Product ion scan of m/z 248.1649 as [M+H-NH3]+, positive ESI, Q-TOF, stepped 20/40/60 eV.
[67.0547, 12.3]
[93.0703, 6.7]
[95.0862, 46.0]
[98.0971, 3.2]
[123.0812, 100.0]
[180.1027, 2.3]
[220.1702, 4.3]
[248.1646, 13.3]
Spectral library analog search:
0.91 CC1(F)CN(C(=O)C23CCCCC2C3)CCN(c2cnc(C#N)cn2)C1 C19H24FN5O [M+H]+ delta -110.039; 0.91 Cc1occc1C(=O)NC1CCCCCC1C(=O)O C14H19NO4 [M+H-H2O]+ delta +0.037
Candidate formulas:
C8H24N8S (-1.1 ppm), C15H24N2O2 (+1.5 ppm), C10H25ClN6 (+4.7 ppm); 7 CHNOPSFCl formulas within 10 ppm
What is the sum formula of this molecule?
C15H24N2O2
Loss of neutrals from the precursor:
CO (carbon monoxide) to 220.1702
Putative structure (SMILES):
NC(=O)CN(C(=O)C1=CCCCCC1)C1CCCC1
Identify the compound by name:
2-[1-(cyclohept-1-en-1-yl)-N-cyclopentylformamido]acetamide
